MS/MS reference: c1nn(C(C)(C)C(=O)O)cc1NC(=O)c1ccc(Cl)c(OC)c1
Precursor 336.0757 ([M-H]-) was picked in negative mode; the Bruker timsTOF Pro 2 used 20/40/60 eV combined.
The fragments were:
108.020 5
125.988 3
192.994 6
229.098 8
235.028 5
240.078 9
250.039 23
256.110 26
265.075 33
276.055 3
292.086 87
336.076 100
